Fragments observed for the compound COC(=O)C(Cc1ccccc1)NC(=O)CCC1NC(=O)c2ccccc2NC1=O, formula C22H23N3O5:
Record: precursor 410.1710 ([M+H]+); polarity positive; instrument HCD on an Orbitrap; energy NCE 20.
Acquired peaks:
# s 30-100%
180.1019 [C10H14NO2+],231.0764 [C12H11N2O3+]
# m 5-30%
120.0808 [C8H10N+]
